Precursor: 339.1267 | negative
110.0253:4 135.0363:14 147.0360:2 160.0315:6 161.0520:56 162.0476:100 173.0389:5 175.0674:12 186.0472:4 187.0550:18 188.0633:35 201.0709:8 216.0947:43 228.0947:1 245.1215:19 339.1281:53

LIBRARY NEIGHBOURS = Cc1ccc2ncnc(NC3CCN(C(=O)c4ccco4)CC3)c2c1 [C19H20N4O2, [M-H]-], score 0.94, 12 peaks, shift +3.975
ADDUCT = [M-H]-
FORMULA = C18H17FN4O2
SMILES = O=C(c1ccco1)N1CCC(Nc2ncnc3ccc(F)cc23)CC1
INSTRUMENT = Bruker timsTOF Pro 2
COLLISION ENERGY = 40 eV
CCS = 183.7
